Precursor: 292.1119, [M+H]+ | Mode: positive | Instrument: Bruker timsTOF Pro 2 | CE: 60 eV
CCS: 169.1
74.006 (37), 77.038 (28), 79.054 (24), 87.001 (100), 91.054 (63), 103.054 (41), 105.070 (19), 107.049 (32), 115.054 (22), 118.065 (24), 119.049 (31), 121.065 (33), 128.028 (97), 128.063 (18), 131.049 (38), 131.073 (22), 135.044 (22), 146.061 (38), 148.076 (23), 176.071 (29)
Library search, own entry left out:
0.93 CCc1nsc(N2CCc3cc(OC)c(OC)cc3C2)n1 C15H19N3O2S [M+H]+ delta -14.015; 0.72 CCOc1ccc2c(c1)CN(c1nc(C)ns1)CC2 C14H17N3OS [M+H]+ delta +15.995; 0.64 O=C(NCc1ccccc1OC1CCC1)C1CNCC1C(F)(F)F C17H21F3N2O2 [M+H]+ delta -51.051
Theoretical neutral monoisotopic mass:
291.1041
Formula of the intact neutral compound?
C14H17N3O2S
Hydrogen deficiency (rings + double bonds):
8
SMILES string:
COc1cc2c(cc1OC)CN(c1nc(C)ns1)CC2
